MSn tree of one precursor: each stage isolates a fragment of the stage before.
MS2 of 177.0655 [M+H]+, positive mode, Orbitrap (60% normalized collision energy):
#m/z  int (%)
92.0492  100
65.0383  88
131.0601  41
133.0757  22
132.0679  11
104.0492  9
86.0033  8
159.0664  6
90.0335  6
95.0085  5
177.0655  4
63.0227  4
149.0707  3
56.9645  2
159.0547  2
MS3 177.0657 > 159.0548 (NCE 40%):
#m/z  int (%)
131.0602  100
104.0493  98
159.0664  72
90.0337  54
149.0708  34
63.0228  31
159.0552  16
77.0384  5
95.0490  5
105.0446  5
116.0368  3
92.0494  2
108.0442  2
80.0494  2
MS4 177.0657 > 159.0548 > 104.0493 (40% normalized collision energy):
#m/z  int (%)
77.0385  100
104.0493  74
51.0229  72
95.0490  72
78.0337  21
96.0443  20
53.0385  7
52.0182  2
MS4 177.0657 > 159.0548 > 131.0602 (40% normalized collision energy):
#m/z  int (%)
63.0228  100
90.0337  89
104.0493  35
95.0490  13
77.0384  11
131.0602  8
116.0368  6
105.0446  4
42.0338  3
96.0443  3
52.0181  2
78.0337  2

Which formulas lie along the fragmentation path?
C9H9N2O2+ -(H2O)-> C9H7N2O+ -(C2HNO)-> C7H6N+
C9H9N2O2+ -(H2O)-> C9H7N2O+ -(CO)-> C8H7N2+
FORMULA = C9H8N2O2
SMILES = Cc1nc2ccc(C(=O)O)cc2[nH]1
